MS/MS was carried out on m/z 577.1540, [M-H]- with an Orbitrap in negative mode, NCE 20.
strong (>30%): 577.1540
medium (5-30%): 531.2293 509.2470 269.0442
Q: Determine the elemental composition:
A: C27H30O14
Q: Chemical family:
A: Flavonoids / Flavonoid glycosides
Q: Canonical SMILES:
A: CC1OC(OC2C(Oc3cc(O)c4c(=O)cc(-c5ccc(O)cc5)oc4c3)OC(CO)C(O)C2O)C(O)C(O)C1O
Q: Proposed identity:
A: Rhoifolin
Q: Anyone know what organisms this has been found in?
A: Vicia faba, Citrus maxima, Trachelospermum jasminoides, Lonicera japonica and others
